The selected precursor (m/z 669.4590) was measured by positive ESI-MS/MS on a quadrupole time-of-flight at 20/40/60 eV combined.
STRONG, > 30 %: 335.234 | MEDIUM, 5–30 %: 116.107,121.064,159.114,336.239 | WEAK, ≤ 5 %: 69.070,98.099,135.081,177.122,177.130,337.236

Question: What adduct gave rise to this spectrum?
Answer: [2M+H]+
Question: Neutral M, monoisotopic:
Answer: 334.2256
Question: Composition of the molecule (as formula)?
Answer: C19H30N2O3
Question: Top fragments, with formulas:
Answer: 335.234 C19H31N2O3+, 177.130 C12H17O+, 159.114 C7H15N2O2+, 121.064 C8H9O+, 116.107 C6H14NO+
Question: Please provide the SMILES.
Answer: COc1cccc(C(NC(=O)N2CCC(C(C)O)C2)C(C)(C)C)c1
